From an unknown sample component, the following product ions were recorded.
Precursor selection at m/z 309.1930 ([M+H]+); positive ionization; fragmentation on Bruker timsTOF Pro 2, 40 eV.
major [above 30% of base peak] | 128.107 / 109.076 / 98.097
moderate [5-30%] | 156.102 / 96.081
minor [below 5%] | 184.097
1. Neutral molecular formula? C15H24N4O3
2. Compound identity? N-[(1,3-dimethyl-1H-pyrazol-5-yl)methyl]-2-(3-methoxy-2-oxoazepan-1-yl)acetamide
3. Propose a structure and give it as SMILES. COC1CCCCN(CC(=O)NCc2cc(C)nn2C)C1=O
